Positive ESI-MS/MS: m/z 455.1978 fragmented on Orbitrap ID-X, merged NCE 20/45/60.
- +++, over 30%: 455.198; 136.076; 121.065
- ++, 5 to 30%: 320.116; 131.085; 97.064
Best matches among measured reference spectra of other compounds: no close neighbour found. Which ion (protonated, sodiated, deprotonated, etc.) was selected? [M+H]+. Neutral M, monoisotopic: 454.1922. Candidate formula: C24H32ClFO5. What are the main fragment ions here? 131.085 C10H11+, 121.065 C8H9O+, 97.064 C6H9O+. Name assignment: halcinonide. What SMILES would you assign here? CC1(C)OC2CC3C4CCC5=CC(=O)CCC5(C)C4(F)C(O)CC3(C)C2(C(=O)CCl)O1.
